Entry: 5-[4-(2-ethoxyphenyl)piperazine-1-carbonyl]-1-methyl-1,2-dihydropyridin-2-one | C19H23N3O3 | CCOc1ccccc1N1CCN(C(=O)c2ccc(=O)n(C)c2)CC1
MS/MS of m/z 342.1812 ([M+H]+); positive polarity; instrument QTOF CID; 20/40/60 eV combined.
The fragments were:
s (> 30 %) at m/z 136.040 [C7H6NO2+] 342.182 [C19H24N3O3+].
m (5–30 %) at m/z 95.014 108.046 [C6H6NO+].
w (≤ 5 %) at m/z 80.051 [C5H6N+] 205.098 [C11H13N2O2+] 205.135 [C12H17N2O+] 299.139 [C17H19N2O3+].
CCS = 188.2
